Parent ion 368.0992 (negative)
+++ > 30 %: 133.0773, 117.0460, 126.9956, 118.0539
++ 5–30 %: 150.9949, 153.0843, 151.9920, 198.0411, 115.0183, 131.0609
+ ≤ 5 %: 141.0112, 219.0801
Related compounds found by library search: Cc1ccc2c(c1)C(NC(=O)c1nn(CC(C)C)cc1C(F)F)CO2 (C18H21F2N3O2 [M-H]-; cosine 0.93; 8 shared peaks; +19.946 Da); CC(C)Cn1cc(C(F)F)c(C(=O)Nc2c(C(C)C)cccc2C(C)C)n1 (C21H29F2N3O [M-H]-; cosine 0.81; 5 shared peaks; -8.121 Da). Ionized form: [M-H]-. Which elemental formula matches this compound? C17H18ClF2N3O2. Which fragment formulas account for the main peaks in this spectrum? 150.9949 C8H4ClO-; 133.0773 C8H9N2-; 126.9956 C6H4ClO-. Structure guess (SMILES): CC(C)Cn1cc(C(F)F)c(C(=O)NC2COc3c(Cl)cccc32)n1. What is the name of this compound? N-(7-chloro-2,3-dihydro-1-benzofuran-3-yl)-4-(difluoromethyl)-1-(2-methylpropyl)-1H-pyrazole-3-carboxamide. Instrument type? Bruker timsTOF Pro 2. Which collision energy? 60 eV. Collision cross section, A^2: 197.2.
